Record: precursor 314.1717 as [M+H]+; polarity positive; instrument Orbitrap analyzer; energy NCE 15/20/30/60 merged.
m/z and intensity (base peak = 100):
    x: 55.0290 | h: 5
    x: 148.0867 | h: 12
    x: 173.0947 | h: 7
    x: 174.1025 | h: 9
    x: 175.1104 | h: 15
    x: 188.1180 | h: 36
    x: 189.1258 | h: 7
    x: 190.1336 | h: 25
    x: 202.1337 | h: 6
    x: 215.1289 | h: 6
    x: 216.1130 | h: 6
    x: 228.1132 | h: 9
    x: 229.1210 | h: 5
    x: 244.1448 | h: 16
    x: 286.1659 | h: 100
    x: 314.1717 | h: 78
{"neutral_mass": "313.1651", "precursor_ion": "C15H20N7O+", "fragments": "244.1448 C14H18N3O+; 228.1132 C13H14N3O+; 190.1336 C11H16N3+; 189.1258 C11H15N3+; 188.1180 C11H14N3+; 175.1104 C10H13N3+; 174.1025 C10H12N3+; 148.0867 C8H10N3+", "formula": "C15H19N7O", "rdbe": "10", "groups": "amide, benzene ring, imidazole", "smiles": "n1(CCC(=O)Nc2ccc3c(c2)nc(C(C)C)n3C)cnnn1"}
